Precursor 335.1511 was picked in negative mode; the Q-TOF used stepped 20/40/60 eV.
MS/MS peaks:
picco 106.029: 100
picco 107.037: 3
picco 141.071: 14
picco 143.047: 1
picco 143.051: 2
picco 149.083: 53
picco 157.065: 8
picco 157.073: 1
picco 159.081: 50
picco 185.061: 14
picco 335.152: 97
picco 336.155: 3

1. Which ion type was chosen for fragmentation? [M-H]-
2. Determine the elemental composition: C19H20N4O2
3. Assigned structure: C1C(C(=O)Nc2nn(C(C)C)cc2C#N)C12CCOc1ccccc12
